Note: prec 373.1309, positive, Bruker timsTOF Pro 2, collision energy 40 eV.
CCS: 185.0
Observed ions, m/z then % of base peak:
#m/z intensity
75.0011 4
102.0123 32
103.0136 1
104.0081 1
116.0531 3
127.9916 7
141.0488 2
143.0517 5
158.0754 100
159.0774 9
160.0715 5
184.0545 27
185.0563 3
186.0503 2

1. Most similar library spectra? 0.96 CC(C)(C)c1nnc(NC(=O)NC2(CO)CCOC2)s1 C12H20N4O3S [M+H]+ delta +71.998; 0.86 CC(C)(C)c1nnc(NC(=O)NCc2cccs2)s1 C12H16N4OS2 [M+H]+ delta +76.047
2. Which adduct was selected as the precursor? [M+H]+
3. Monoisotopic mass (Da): 372.1232
4. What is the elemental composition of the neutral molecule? C16H19F3N4OS
5. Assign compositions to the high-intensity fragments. 184.0545 C7H10N3OS+; 127.9916 C3H2N3OS+; 102.0123 C2H4N3S+
6. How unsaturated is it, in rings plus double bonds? 8
7. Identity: 3-(5-tert-butyl-1,3,4-thiadiazol-2-yl)-1-(1,1,1-trifluoro-3-phenylpropan-2-yl)urea
8. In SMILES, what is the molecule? CC(C)(C)c1nnc(NC(=O)NC(Cc2ccccc2)C(F)(F)F)s1
